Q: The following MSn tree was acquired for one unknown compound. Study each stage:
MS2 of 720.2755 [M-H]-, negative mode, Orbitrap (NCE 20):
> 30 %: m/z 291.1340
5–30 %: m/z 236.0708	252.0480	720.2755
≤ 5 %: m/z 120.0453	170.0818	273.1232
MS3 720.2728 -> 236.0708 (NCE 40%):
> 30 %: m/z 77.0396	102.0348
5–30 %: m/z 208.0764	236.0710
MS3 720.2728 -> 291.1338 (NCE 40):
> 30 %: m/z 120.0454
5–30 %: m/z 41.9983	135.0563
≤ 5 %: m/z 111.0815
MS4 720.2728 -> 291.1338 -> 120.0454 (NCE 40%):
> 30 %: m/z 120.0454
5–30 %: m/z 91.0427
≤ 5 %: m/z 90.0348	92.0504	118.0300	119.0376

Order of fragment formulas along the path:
C41H42N3O7S- -(C26H23NO3S)-> C15H19N2O4- -(C8H13NO3)-> C7H6NO-
{"formula": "C41H43N3O7S", "name": "Tubacin", "smiles": "C1(c2ccc(NC(=O)CCCCCCC(=O)NO)cc2)OC(CSc2nc(-c3ccccc3)c(-c3ccccc3)o2)CC(c2ccc(CO)cc2)O1"}
